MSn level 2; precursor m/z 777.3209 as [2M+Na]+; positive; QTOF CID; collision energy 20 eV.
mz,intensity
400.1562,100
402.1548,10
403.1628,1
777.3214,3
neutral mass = 377.1661
formula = C20H27NO4S
